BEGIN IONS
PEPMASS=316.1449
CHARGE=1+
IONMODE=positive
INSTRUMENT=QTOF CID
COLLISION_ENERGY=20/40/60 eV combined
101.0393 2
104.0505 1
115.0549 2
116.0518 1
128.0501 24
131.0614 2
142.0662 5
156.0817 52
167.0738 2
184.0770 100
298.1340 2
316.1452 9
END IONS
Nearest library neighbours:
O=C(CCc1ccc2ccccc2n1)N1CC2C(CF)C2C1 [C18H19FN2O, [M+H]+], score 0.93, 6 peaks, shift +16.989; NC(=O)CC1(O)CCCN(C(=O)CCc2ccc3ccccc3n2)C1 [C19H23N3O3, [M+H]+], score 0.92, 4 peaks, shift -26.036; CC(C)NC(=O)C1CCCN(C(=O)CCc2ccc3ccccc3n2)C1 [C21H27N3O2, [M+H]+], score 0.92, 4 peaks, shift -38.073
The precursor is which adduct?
[M+H]+
Possible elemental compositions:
C20H17N3O (+1.5 ppm), C12H18F5N3O (+2.0 ppm), C16H23ClFNO2 (-8.0 ppm); 35 CHNOPSFCl formulas within 10 ppm
Predicted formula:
C20H17N3O
Functional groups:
amide, benzene ring, pyridine, indole
Structure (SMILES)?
O=C(CCc1ccc2ccccc2n1)Nc1cccc2cc[nH]c12
